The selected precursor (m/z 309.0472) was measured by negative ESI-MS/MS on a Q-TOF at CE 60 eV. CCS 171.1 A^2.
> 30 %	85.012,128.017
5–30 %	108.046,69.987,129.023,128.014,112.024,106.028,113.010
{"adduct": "[M-H]-", "candidate_formulas": "C14H15ClN2O2S (+0.6 ppm), C12H8F6N2O (+1.3 ppm), C16H16Cl2O2 (+5.6 ppm), C9H9F3N4O5 (+6.4 ppm); 80 CHNOPSFCl formulas within 10 ppm", "formula": "C14H15ClN2O2S", "fragments": "128.017 C5H6NOS-; 112.024 C5H6NS-", "smiles": "Cc1sc(=O)n(CC(=O)NCc2cccc(Cl)c2)c1C"}
